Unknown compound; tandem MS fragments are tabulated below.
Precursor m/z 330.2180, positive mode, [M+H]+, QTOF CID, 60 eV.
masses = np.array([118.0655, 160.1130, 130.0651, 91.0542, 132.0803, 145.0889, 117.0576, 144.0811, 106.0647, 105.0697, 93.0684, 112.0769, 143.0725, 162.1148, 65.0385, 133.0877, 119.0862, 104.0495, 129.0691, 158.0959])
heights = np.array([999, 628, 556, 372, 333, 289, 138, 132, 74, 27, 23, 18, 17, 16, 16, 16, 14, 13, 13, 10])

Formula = C19H27N3O2
Smiles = CC1CCc2ccccc2N1CCC(=O)NC1CCC(=O)N(C)C1
